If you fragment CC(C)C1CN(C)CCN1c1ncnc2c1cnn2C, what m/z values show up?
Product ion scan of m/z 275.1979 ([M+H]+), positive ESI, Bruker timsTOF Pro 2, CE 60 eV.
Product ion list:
Major [>30%]: 133.0517 [C6H5N4+] 176.0936 [C8H10N5+]
Moderate [5-30%]: 106.0406 108.0567 123.0676 148.0756 149.0828 174.0777 [C8H8N5+] 188.0929 [C9H10N5+] 200.0931 [C10H10N5+]
Minor [<5%]: 77.0147 78.0350 [C5H4N+] 81.0453 132.0560 135.0659 [C6H7N4+] 214.1096 [C11H12N5+]
